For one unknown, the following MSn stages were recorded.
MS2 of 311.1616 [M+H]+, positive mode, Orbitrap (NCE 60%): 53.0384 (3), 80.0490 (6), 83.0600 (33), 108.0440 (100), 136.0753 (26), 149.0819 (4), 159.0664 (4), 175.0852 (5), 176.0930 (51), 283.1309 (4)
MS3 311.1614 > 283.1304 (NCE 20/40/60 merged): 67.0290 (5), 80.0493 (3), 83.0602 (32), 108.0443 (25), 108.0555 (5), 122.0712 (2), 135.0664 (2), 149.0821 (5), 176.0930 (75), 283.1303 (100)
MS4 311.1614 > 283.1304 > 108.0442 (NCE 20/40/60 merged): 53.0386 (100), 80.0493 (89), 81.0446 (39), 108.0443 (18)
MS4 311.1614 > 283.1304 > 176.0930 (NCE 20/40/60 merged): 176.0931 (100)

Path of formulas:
C16H19N6O+ -(C2H4)-> C14H15N6O+ -(C8H9N5)-> C6H6NO+
C16H19N6O+ -(C2H4)-> C14H15N6O+ -(C6H5NO)-> C8H10N5+
Formula: C16H18N6O
Smiles: c1(OCC)ccc(CNc2cc(-n3ccnc3C)ncn2)cn1
